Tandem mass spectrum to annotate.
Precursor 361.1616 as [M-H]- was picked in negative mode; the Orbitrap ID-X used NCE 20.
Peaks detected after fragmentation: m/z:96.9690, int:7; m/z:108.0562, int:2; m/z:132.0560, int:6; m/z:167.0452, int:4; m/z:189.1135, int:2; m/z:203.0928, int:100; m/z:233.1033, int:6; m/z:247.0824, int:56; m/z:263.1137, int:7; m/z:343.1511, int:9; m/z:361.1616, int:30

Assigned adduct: [M-H]-. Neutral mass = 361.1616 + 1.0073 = 362.1689 Da.
My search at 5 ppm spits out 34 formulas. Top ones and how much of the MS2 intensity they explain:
C10H23N10O3P -1.0 ppm, 92%
C16H30N2O3S2 -2.5 ppm, 92%
C14H24F2N6OS -3.2 ppm, 94%
C16H22N6O4 -3.8 ppm, 97%
C16H22N6O4 explains the most fragment signal, so it is taken as the formula (-3.8 ppm, 9 rings plus double bonds).
Diagnostic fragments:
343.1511 C16H19N6O3-, loss of water (H2O)
263.1137 C12H15N4O3-, loss of C4H6N2O
247.0824 C11H11N4O3-, loss of C5H10N2O
233.1033 C11H13N4O2-, loss of C5H8N2O2
203.0928 C10H11N4O-, loss of C6H10N2O3
167.0452 C7H7N2O3-, loss of C9H14N4O
132.0560 C7H6N3-, loss of C9H15N3O4
Substructures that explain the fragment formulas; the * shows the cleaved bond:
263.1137 *C(=O)NC(Cc1cnc[nH]1)C(=O)N1CCCC1C(*)=O
247.0824 *C(=O)C(Cc1cnc[nH]1)NC(=O)C1CCC(=O)N1
233.1033 *C(Cc1cnc[nH]1)C(=O)N1CCCC1C(N)=O
203.0928 *NC(Cc1cnc[nH]1)C(=O)N1CCCC1*
Best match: protirelin (C16H22N6O4), SMILES NC(=O)C1CCCN1C(=O)C(Cc1cnc[nH]1)NC(=O)C1CCC(=O)N1
Structural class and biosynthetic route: Amino acids and Peptides; Small peptides; Tripeptides
